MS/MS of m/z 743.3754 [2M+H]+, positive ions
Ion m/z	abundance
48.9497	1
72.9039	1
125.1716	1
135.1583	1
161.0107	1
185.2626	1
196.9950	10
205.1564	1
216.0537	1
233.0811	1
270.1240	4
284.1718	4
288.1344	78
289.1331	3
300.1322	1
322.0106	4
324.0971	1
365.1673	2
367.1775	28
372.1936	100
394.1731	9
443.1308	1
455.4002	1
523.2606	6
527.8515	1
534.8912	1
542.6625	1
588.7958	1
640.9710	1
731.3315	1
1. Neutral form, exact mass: 371.1845
2. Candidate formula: C20H25N3O4
3. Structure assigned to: 2-(3,5-dimethyl-1,2-oxazol-4-yl)-N-[4-(2,2-dimethylpropanoyl)-3,4-dihydro-2H-1,4-benzoxazin-6-yl]acetamide
4. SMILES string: c12cc(NC(=O)Cc3c(C)noc3C)ccc1OCCN2C(=O)C(C)(C)C
5. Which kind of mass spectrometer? Bruker timsTOF Pro 2
6. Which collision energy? stepped 20/40/60 eV
7. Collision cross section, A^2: 245.0
